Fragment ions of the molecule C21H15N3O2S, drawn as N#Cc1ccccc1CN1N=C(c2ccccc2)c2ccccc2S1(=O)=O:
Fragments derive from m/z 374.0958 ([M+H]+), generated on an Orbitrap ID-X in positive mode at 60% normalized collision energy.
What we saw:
n	m/z	RA	assignment
1	229.0314	8	C13H9O2S+
2	213.0365	33
3	212.0287	7
4	194.0835	3	C13H10N2+
5	187.0209	3
6	185.0415	14
7	184.0338	100
8	152.0616	3
9	151.9922	8
10	149.0230	7
11	135.9974	3
12	134.0596	12
13	116.0490	91	C8H6N+
14	89.0382	12	C7H5+
